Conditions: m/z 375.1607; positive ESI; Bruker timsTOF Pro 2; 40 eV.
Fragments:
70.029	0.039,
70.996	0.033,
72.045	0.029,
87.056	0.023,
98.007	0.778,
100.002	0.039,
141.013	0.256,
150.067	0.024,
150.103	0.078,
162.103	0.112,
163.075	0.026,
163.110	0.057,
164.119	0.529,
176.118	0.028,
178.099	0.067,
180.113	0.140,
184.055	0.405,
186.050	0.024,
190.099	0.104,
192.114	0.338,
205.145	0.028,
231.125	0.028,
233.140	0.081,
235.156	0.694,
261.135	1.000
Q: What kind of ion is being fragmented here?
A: [M+H]+
Q: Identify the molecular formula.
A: C17H22N6O2S
Q: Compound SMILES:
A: O=C(NCc1cscn1)N1CCOC(c2ccnc(N3CCCC3)n2)C1
